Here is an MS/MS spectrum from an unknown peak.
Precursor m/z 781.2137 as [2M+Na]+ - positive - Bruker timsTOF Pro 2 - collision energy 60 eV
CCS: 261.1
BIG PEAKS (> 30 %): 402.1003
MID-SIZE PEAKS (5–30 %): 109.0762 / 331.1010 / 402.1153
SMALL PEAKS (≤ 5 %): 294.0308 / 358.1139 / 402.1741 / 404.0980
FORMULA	C19H17N5O2S
NAME	2-(1-methyl-1H-pyrazol-4-yl)ethyl 2-(1-phenyl-1H-pyrazol-4-yl)-1,3-thiazole-4-carboxylate
SMILES	Cn1cc(CCOC(=O)c2csc(-c3cnn(-c4ccccc4)c3)n2)cn1
